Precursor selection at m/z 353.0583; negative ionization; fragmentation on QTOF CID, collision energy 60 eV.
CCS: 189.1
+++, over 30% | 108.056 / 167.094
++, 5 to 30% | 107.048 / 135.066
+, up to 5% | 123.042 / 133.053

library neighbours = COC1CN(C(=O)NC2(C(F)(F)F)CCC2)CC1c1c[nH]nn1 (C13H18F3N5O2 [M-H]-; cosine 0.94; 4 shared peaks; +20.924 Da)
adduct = [M-H]-
formula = C15H16Cl2N4O2
fragments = 167.094 C7H11N4O-, 135.066 C6H7N4-, 108.056 C5H6N3-
smiles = COC1CN(C(=O)Cc2cccc(Cl)c2Cl)CC1c1c[nH]nn1
name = 2-(2,3-dichlorophenyl)-1-[(3S,4S)-3-methoxy-4-(1H-1,2,3-triazol-4-yl)pyrrolidin-1-yl]ethan-1-one
